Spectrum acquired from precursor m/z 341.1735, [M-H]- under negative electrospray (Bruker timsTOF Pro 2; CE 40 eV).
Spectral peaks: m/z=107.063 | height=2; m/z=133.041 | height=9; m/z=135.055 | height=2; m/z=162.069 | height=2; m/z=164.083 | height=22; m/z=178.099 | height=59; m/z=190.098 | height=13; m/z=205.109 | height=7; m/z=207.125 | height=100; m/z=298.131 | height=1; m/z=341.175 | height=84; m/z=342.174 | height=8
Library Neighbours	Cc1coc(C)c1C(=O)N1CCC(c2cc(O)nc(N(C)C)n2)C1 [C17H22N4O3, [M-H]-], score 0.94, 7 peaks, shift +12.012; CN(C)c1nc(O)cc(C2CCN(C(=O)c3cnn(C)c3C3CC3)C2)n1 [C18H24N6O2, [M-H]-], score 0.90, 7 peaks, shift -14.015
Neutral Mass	342.1804
Candidate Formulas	C17H22N6O2 (+1.0 ppm), C11H28Cl2N8 (-1.8 ppm), C14H26ClF3N4 (+2.8 ppm), C16H29F3O2S (-9.5 ppm); 44 CHNOPSFCl formulas within 10 ppm
Formula	C17H22N6O2
Smiles	c1(N(C)C)nc(O)cc(C2CCN(C(=O)c3cnn(C4CC4)c3)C2)n1
